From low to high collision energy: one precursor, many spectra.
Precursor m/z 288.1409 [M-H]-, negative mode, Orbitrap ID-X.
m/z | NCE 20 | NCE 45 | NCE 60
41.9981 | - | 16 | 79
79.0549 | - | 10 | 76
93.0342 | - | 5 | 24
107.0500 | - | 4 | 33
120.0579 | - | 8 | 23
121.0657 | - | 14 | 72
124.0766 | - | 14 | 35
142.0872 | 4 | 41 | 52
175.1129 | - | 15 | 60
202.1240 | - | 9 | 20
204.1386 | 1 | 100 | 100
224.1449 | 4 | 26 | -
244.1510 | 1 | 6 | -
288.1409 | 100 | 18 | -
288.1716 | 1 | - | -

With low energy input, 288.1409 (C14H20F2NO3-) is the prominent product ion; with high energy input, 204.1386 (C13H18NO-) is.
{"formula": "C14H21F2NO3", "smiles": "O=C(O)CC1CCN(C(=O)C2CCC(F)(F)CC2)CC1"}
